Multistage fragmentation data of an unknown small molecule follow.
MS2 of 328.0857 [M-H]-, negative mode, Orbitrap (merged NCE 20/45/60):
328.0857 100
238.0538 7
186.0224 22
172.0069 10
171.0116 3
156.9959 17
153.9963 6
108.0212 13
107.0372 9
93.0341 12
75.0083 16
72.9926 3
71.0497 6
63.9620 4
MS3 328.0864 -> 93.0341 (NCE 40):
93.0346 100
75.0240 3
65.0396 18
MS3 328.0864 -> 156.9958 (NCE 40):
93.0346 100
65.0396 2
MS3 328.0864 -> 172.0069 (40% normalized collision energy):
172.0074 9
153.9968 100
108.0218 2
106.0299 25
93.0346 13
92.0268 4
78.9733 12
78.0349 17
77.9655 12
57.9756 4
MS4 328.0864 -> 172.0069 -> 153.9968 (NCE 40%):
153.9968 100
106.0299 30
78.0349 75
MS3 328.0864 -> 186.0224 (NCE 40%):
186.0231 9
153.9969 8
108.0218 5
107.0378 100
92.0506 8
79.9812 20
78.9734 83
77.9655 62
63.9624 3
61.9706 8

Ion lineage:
C14H18NO6S- -(C8H13NO5S)-> C6H5O-
C14H18NO6S- -(C8H13NO3)-> C6H5O3S-
C14H18NO6S- -(C8H12O3)-> C6H6NO3S- -(H2O)-> C6H4NO2S-
C14H18NO6S- -(C7H10O3)-> C7H8NO3S-
What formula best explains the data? C14H19NO6S
Which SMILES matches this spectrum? COc1ccccc1S(=O)(=O)N1CCC(OCC(=O)O)CC1
